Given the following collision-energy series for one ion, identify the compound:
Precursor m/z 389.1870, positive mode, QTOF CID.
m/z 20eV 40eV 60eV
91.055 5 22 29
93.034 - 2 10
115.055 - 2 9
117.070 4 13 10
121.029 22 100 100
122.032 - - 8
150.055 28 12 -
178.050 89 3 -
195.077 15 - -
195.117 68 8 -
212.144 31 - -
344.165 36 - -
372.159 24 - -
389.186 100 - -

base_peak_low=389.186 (C24H25N2O3+); base_peak_high=121.029 (C7H5O2+)
adduct: [M+H]+
fragments: 372.159 C24H22NO3+; 344.165 C23H22NO2+; 212.144 C15H18N+; 195.117 C15H15+; 195.077 C9H11N2O3+; 178.050 C9H8NO3+; 150.055 C8H8NO2+; 121.029 C7H5O2+
formula: C24H24N2O3
name: 2-(carbamoylmethoxy)-N-(1,1-diphenylpropan-2-yl)benzamide
smiles: CC(NC(=O)c1ccccc1OCC(N)=O)C(c1ccccc1)c1ccccc1
